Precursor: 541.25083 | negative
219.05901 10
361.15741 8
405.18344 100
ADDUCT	[M+Cl]-
FORMULA	C27H42N2O5S
SMILES	CC(=Cc1csc(C)n1)C1CC2OC2(C)CCCC(C)C(O)C(C)C(=O)C(C)(C)C(O)CC(=O)N1
NAME	Ixabepilone
INSTRUMENT	Orbitrap ID-X
COLLISION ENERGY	NCE 30%
